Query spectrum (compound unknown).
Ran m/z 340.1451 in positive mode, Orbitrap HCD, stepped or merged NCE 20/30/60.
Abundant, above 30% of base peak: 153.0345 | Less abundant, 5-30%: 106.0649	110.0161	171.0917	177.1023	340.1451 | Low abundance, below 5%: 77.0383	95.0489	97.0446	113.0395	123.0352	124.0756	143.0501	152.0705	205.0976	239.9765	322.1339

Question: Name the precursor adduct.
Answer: [M+H]+
Question: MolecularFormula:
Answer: C19H18FN3O2
Question: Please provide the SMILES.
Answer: COc1ccc(C(=O)NCCc2ccn(-c3ccccc3)n2)c(F)c1
